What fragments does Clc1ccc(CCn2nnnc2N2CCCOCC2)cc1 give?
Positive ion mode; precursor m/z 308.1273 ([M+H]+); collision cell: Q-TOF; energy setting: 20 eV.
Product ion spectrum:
103.0548 43 C8H7+
127.0872 417
139.0314 999 C8H8Cl+
170.1040 35 C6H12N5O+
264.1016 34 C12H15ClN5+
265.1104 141
280.0990 138 C12H15ClN5O+
308.1279 882 C14H19ClN5O+
